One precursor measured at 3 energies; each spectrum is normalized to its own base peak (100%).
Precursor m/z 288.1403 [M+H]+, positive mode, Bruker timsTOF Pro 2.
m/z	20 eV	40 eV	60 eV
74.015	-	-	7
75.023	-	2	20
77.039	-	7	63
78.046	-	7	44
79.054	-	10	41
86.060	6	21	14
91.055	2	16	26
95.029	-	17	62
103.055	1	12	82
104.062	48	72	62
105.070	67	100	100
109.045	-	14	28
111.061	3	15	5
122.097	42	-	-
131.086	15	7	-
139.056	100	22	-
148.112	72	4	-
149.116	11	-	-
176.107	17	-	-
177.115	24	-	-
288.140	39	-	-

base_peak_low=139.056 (C8H8FO+); base_peak_high=105.070 (C8H9+)
FRAGMENTS: 177.115 C11H15NO+, 176.107 C11H14NO+, 148.112 C10H14N+, 139.056 C8H8FO+, 122.097 C8H12N+, 111.061 C7H8F+, 109.045 C7H6F+, 105.070 C8H9+
FORMULA: C17H18FNO2
SMILES: CC(Oc1ccc(F)cc1)C(=O)NCCc1ccccc1
